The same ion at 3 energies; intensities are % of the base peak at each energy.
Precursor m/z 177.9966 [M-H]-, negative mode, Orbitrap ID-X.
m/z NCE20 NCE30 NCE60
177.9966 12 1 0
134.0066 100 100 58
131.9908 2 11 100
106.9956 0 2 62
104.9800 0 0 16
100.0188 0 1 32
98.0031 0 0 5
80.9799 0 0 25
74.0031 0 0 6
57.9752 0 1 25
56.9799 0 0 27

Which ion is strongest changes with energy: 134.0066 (C7H4NS-) at the low end, 131.9908 (C7H2NS-) at the high end.
formula: C8H5NO2S
smiles: O=C(O)c1ccc2cnsc2c1
